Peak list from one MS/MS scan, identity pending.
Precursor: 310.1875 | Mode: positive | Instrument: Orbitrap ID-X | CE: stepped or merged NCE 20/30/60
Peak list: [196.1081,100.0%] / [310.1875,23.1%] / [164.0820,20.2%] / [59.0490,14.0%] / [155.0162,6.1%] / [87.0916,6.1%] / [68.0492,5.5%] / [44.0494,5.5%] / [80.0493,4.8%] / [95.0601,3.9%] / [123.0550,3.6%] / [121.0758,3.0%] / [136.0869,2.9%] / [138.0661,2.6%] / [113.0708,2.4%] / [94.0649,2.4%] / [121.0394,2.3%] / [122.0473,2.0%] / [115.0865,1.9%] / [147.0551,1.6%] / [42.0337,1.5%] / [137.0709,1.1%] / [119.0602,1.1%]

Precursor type [M+H]+; M(neutral) = 310.1875 - 1.0073 = 309.1802 Da.
Got 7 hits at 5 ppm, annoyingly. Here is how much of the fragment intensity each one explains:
C14H23N5O3 +0.4 ppm, 97%
C9H24ClN9O +3.2 ppm, 70%
C11H24FN5O4 -3.3 ppm, 20%
C12H28N3O4P -4.9 ppm, 20%
Highest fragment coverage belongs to C14H23N5O3, which deviates by +0.4 ppm and has RDBE 6.
Formulas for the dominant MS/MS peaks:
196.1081 C9H14N3O2+, loss of C5H10N2O
164.0820 C8H10N3O+, loss of C6H14N2O2
123.0550 C6H7N2O+, loss of C8H17N3O2
95.0601 C5H7N2+, loss of C9H17N3O3
87.0916 C4H11N2+, loss of C10H13N3O3
80.0493 C5H6N+, loss of C9H18N4O3
68.0492 C4H6N+, loss of C10H18N4O3
59.0490 C3H7O+, loss of C11H17N5O2
44.0494 C2H6N+, loss of C12H18N4O3
For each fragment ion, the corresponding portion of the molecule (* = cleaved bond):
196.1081 *C(=O)Nc1c(C)nn(CCOC)c1C
164.0820 *CCn1nc(C)c(NC(*)=O)c1C
95.0601 *c1c(C)nn(*)c1C
59.0490 *CCOC
The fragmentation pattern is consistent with C1(C)C(=O)NCCN1C(=O)Nc1c(C)nn(CCOC)c1C, formula C14H23N5O3.
